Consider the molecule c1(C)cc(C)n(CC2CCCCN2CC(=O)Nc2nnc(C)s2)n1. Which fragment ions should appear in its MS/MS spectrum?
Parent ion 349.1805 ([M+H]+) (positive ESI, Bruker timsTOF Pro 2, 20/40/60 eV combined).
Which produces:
strong (>30%): 110.097 [C7H12N+] 206.166 [C12H20N3+] 349.181 [C16H25N6OS+]
medium (5-30%): 82.065 [C5H8N+] 98.097 [C6H12N+] 126.092 [C7H12NO+] 128.028 [C4H6N3S+] 138.092 [C8H12NO+] 253.112 [C11H17N4OS+]
